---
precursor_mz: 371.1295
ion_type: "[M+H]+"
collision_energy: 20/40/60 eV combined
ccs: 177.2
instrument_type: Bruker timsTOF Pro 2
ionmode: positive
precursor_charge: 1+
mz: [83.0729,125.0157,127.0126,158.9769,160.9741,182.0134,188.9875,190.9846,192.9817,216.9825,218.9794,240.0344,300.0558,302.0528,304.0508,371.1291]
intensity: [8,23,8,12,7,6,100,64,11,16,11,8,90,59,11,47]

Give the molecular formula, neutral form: C18H24Cl2N2O2. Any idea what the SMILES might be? COC(=O)C(c1cccc(Cl)c1Cl)N1CCCC(N2CCCC2)C1. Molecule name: methyl 2-(2,3-dichlorophenyl)-2-[3-(pyrrolidin-1-yl)piperidin-1-yl]acetate.
